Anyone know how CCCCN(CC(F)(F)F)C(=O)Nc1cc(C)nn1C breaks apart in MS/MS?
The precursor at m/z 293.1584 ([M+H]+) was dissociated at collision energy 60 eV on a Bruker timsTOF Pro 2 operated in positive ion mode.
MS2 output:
[68.0491, 42] [C4H6N+], [69.0446, 247], [83.0238, 127], [95.0603, 108] [C5H7N2+], [110.0713, 314] [C5H8N3+], [122.0350, 109] [C5H4N3O+], [123.0426, 141] [C5H6F3+], [138.0665, 1000] [C6H8N3O+]
